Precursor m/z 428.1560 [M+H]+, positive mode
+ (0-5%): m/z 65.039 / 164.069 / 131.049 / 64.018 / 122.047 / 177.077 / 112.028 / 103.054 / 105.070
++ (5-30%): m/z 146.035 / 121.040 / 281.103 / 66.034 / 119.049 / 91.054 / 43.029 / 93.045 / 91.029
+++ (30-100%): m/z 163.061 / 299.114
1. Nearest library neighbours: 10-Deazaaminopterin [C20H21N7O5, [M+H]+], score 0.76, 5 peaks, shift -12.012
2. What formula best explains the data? C20H21N5O6
3. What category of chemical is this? Carboxylic acids and derivatives / Amino acids, peptides, and analogues
4. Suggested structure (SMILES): C(=O)(NC(CCC(=O)O)C(=O)O)c1ccc(CCc2c[nH]c3[nH]c(N)nc(=O)c23)cc1
5. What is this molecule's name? (2S)-2-[[4-[2-(4-hydroxy-2-imino-1,7-dihydropyrrolo[2,3-d]pyrimidin-5-yl)ethyl]benzoyl]amino]pentanedioic acid
6. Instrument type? Orbitrap ID-X, MSn scans merged into one pseudo-MS2
7. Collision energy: stepped or merged NCE 20/30/40/60
